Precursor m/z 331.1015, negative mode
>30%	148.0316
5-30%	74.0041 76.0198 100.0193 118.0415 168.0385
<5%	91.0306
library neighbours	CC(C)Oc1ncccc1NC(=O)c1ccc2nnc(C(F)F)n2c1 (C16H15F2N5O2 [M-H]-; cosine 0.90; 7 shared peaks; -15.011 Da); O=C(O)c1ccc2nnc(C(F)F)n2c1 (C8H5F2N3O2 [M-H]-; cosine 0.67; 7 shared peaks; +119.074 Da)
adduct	[M-H]-
candidate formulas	C16H14F2N4O2 (+0.9 ppm), C12H26Cl2N2O2S (-1.3 ppm), C12H21N4O3PS (+4.8 ppm); 76 CHNOPSFCl formulas within 10 ppm
formula	C16H14F2N4O2
smiles	c1(C(F)F)nnc2ccc(C(=O)NCc3ccccc3OC)cn12
instrument	Bruker timsTOF Pro 2
collision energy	60 eV
ccs	178.1
